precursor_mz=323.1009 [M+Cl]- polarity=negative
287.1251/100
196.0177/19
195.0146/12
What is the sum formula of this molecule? C11H15F3N6. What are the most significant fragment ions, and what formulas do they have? 287.1251 C11H14F3N6-. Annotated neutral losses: ClH (hydrogen chloride) to 287.1251. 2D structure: CCN(C)CCNc1ccc2nnc(C(F)(F)F)n2n1. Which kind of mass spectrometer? Orbitrap ID-X. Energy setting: 20% (normalized).
